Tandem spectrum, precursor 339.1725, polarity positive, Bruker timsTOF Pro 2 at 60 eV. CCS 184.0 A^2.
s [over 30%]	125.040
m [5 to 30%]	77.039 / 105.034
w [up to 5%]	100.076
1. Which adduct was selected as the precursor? [M+H]+
2. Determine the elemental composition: C17H23FN2O4
3. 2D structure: CCOc1ccc(CNC(=O)C2(O)CCCN(C(C)=O)C2)cc1F
